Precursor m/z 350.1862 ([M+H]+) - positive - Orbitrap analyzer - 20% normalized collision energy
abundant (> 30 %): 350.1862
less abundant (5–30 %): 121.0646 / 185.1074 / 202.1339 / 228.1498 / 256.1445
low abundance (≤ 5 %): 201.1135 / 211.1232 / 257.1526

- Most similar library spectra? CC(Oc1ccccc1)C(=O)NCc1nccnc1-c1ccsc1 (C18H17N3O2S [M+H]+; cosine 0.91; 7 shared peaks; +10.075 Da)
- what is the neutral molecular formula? C21H23N3O2
- SMILES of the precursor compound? CC(Oc1ccccc1)C(=O)NCCc1ccc(-c2cnn(C)c2)cc1
